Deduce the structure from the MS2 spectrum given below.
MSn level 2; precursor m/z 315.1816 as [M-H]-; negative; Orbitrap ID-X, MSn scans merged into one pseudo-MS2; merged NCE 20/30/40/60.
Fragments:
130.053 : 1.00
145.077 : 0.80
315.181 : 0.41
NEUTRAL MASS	316.1899
FRAGMENTS	145.077 C9H9N2-, 130.053 C8H6N2-
FORMULA	C17H24N4O2
GROUPS	amide, tertiary amine, benzene ring, morpholine, imidazole
SMILES	Cc1nc2ccccc2n1CC(=O)NCCCN1CCOCC1
